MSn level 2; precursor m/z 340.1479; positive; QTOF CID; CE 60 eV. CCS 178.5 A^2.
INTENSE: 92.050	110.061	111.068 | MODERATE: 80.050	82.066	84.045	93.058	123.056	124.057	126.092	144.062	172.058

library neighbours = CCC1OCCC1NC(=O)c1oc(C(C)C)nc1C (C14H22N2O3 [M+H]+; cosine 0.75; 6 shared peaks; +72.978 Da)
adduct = [M+H]+
neutral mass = 339.1394
formula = C16H19F2N3O3
fragments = 172.058 C8H8F2NO+; 144.062 C7H8F2N+; 126.092 C7H12NO+; 111.068 C6H9NO+; 93.058 C6H7N+; 84.045 C4H6NO+; 82.066 C5H8N+
smiles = Cc1nc(C(C)C)oc1C(=O)NCc1cccnc1OCC(F)F
name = N-{[2-(2,2-difluoroethoxy)pyridin-3-yl]methyl}-4-methyl-2-(propan-2-yl)-1,3-oxazole-5-carboxamide
